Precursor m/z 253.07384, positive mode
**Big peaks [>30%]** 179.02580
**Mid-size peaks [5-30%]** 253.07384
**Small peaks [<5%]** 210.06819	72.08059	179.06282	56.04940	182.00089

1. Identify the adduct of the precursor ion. [M+H]+
2. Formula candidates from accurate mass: C12H13ClN2O2 (0.0 ppm), C10H9FN4O3 (+2.8 ppm), C7H14Cl2N6 (+3.4 ppm); 11 CHNOPSFCl formulas within 5 ppm
3. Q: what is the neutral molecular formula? C12H13ClN2O2
4. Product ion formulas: 179.02580 C10H8ClO+
5. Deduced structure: CN1C(=O)NC2CC1(C)Oc1ccc(Cl)cc12
6. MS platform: Orbitrap ID-X
7. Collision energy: 20% (normalized)
